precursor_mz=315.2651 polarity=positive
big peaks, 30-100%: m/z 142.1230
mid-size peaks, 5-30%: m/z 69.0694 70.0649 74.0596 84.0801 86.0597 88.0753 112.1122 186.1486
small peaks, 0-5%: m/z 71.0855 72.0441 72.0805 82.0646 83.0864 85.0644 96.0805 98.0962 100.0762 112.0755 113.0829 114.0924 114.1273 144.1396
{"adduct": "[M+H]+", "candidate_formulas": "C17H34N2O3 (+2.8 ppm), C15H31FN6 (-5.1 ppm), C22H34O (-10.0 ppm)", "formula": "C17H34N2O3", "precursor_ion": "C17H35N2O3+", "smiles": "CCC1(C)CN(CC(O)CN2CCOC(C)(CC)C2)CCO1", "name": "1,3-bis(2-ethyl-2-methylmorpholin-4-yl)propan-2-ol", "instrument": "Bruker timsTOF Pro 2", "collision_energy": "60 eV", "ccs": "180.8"}
